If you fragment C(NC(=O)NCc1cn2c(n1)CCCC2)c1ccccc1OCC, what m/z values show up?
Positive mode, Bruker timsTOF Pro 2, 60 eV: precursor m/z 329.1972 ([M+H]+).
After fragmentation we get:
m/z	135.092	91.055	120.068	107.061	94.053	108.081	118.065	80.049
Abund	1.000	0.076	0.075	0.060	0.055	0.043	0.037	0.020
CCS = 184.0
